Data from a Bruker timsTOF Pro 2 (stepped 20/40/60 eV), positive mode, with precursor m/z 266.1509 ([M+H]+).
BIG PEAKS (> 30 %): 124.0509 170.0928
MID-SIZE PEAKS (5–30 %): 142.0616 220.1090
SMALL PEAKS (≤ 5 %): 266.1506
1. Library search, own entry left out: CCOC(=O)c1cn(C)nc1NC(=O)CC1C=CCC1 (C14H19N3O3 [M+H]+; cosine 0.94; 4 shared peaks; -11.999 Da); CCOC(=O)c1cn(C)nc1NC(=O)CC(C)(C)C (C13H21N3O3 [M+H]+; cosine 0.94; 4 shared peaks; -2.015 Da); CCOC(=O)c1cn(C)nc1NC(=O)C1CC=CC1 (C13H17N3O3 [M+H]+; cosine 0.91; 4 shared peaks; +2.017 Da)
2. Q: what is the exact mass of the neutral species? 265.1426
3. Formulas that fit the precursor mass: C10H20FN3O4 (-0.6 ppm), C11H24NO4P (-2.5 ppm), C13H19N3O3 (+3.7 ppm), C11H21F2N3S (+4.5 ppm), C8H20ClN7O (+6.9 ppm); 11 CHNOPSFCl formulas within 10 ppm
4. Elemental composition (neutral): C13H19N3O3
5. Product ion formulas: 220.1090 C11H14N3O2+, 170.0928 C7H12N3O2+, 142.0616 C5H8N3O2+, 124.0509 C5H6N3O+
6. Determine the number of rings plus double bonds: 6
7. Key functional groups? ester; amide; pyrazole
8. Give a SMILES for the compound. CCOC(=O)c1cn(C)nc1NC(=O)CC1CCC1
